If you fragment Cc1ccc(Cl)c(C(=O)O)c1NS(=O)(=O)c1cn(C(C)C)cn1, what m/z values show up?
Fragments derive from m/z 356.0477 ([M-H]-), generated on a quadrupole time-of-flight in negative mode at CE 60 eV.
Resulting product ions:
109.0768 : 100; 108.0690 : 8; 82.0163 : 8; 173.0386 : 7; 168.0565 : 6
94.0529 : 6; 109.0399 : 5; 65.0143 : 4
